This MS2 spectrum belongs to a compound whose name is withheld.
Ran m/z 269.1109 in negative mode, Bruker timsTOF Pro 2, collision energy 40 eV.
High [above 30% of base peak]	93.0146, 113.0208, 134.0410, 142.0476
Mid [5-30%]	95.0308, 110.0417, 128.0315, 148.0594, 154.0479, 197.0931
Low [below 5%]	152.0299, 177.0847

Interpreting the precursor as [M-H]- gives M = 269.1109 + 1.0073, i.e. 270.1182 Da.
Against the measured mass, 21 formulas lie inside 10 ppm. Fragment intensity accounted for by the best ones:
C13H16F2N2O2 +0.7 ppm, 97%
C8H22N4O2S2 -0.9 ppm, 76%
C10H23ClN2O2S +4.8 ppm, 76%
Flag: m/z 95.0308 has no C8H22N4O2S2-derived formula; C13H16F2N2O2 gives C6H4F-.
Since C13H16F2N2O2 explains more fragment intensity than any rival, it was chosen (+0.7 ppm, RDBE 6).
Peak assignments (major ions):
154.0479 C8H6F2N-, loss of C5H9NO2
142.0476 C7H6F2N-, loss of C6H9NO2
134.0410 C8H5FN-, loss of C5H10FNO2
128.0315 C6H4F2N-, loss of C7H11NO2
113.0208 C6H3F2-, loss of C7H12N2O2
95.0308 C6H4F-, loss of C7H11FN2O2
93.0146 C6H2F-, loss of C7H13FN2O2
Proposed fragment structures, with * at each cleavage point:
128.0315 *N(*)c1cc(F)ccc1F
113.0208 *c1cc(F)ccc1F
Structure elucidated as O=C(O)CCN1CCN(c2cc(F)ccc2F)CC1; its formula is C13H16F2N2O2.
